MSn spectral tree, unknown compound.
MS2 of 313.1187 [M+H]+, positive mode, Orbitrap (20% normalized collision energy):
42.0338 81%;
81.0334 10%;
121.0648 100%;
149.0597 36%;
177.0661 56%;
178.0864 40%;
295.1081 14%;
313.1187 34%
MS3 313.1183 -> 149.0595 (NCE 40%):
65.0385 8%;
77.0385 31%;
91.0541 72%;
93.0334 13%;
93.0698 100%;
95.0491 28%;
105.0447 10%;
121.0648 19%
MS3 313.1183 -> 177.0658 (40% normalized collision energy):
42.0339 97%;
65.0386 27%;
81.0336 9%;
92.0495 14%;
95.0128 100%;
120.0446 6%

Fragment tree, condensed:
C17H17N2O4+ -(C8H8N2O2)-> C9H9O2+
C17H17N2O4+ -(C8H8O2)-> C9H9N2O2+
formula	C17H16N2O4
smiles	Cc1ccccc1OCC(=O)NCc1cc(-c2ccco2)on1
